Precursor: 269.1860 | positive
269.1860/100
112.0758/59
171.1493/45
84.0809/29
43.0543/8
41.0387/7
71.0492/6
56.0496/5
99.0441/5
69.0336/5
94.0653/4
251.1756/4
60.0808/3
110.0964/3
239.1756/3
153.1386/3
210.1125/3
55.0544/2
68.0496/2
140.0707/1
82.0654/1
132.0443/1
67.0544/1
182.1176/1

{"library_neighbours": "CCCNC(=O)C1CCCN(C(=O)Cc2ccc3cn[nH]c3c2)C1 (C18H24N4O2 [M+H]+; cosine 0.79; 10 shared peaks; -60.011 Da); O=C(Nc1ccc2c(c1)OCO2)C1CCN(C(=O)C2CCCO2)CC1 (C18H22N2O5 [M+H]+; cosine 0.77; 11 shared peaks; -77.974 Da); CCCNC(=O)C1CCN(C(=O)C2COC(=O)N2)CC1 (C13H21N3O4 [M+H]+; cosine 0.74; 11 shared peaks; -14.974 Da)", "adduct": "[M+H]+", "formula": "C14H24N2O3", "fragments": "171.1493 C9H19N2O+; 112.0758 C6H10NO+; 84.0809 C5H10N+", "diagnostic_ions": "84.0809 = tetrahydropyridinium (piperidine type)", "rdbe": "4", "smiles": "CCCNC(=O)C1CCN(C(=O)C2CCOC2)CC1", "instrument": "Orbitrap ID-X", "collision_energy": "stepped or merged NCE 20/30/60"}
